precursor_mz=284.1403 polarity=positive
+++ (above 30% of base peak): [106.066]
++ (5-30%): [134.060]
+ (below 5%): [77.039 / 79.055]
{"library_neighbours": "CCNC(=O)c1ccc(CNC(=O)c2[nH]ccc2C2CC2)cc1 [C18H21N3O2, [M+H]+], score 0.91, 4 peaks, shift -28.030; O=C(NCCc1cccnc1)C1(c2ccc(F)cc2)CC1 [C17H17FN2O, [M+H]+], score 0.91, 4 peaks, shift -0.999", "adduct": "[M+H]+", "neutral_mass": "283.1321", "formula": "C16H17N3O2", "fragments": "134.060 C8H8NO+, 106.066 C7H8N+", "diagnostic_ions": "77.039 = phenyl", "groups": "amide; benzene ring; pyrimidine", "smiles": "NC(=O)c1ccc(Cn2cnc(C3CCC3)cc2=O)cc1", "instrument": "Bruker timsTOF Pro 2", "collision_energy": "40 eV", "ccs": "176.1"}
